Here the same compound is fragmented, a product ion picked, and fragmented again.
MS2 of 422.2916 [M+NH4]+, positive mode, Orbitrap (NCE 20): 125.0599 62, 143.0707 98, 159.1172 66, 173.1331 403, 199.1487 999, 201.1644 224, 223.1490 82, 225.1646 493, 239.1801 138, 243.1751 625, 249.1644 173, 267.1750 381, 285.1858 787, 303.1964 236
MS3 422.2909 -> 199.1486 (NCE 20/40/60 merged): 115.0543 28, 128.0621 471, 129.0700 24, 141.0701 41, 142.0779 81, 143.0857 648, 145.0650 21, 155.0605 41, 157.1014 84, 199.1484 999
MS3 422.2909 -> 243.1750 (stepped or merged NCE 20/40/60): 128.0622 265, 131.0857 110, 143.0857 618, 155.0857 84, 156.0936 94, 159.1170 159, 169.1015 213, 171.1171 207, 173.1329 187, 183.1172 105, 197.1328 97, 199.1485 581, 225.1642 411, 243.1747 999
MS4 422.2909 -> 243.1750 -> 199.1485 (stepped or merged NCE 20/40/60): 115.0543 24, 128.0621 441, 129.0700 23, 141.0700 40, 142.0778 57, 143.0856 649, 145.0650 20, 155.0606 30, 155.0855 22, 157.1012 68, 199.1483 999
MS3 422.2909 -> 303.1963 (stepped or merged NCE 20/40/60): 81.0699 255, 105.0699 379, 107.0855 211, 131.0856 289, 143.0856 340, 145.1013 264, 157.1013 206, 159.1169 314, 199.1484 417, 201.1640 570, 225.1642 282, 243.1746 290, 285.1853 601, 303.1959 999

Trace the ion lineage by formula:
C24H40NO5+ -(C9H21NO5)-> C15H19+
C24H40NO5+ -(C7H17NO4)-> C17H23O+ -(C2H4O)-> C15H19+
C24H40NO5+ -(C5H13NO2)-> C19H27O3+
1. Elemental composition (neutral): C24H36O5
2. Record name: lovastatin
3. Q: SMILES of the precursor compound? CCC(C)C(=O)OC1CC(C)C=C2C=CC(C)C(CCC3CC(O)CC(=O)O3)C21
4. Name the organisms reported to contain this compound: Aspergillus terreus, Monascus ruber and others
